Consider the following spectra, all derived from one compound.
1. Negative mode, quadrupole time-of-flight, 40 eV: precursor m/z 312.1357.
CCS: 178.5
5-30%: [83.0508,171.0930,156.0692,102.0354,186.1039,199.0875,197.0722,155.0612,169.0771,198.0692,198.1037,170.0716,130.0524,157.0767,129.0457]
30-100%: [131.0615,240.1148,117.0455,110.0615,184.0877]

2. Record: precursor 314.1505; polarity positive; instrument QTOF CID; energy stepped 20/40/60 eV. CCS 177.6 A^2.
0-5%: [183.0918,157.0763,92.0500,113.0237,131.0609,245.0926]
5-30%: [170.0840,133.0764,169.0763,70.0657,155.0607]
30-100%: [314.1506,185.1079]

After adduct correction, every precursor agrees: 313.1430 from 312.1357 as [M-H]-; 313.1432 from 314.1505 as [M+H]+.
FORMULA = C17H19N3O3
FRAGMENTS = from the [M-H]- precursor, 240.1148 C14H14N3O-; 184.0877 C11H10N3-; 131.0615 C8H7N2-; 117.0455 C7H5N2-; 110.0615 C6H8NO-
SMILES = Cn1c(C2CCCN2C(=O)C2CC2C(=O)O)nc2ccccc21
